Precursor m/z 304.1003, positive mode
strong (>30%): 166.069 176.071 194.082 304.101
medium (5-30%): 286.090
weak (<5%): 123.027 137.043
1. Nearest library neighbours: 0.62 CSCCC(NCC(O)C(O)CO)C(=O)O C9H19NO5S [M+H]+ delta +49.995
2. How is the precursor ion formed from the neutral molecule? [M+H]+
3. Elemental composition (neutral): C16H17NO3S
4. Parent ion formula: C16H18NO3S+
5. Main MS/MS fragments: 286.090 C16H16NO2S+; 194.082 C10H12NO3+; 176.071 C10H10NO2+; 166.069 C9H12NS+; 123.027 C7H7S+
6. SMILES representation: c1(OCCN2CCc3sccc3C2)ccccc1C(=O)O
7. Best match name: 2-(2-{4H,5H,6H,7H-thieno[3,2-c]pyridin-5-yl}ethoxy)benzoic acid
8. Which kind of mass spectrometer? Bruker timsTOF Pro 2
9. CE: 20 eV
10. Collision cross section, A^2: 166.3
